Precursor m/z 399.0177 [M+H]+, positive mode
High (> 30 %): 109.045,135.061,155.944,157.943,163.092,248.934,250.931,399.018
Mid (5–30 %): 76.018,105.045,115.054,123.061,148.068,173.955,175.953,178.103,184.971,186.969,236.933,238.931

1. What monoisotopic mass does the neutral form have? 398.0100
2. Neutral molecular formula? C16H16BrFN2O2S
3. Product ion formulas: 236.933 C5H6BrN2O2S+; 163.092 C11H12F+; 155.944 C5H3BrN+; 148.068 C10H9F+; 135.061 C9H8F+; 123.061 C8H8F+; 115.054 C9H7+; 109.045 C7H6F+
4. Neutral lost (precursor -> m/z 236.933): C11H11F
5. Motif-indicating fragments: 109.045 = fluorobenzyl
6. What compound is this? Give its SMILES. CC1(c2ccc(F)cc2)CCN(S(=O)(=O)c2ncccc2Br)C1
7. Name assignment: 3-bromo-2-{[3-(4-fluorophenyl)-3-methylpyrrolidin-1-yl]sulfonyl}pyridine
8. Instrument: Bruker timsTOF Pro 2
9. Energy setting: 20/40/60 eV combined
10. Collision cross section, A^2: 171.3
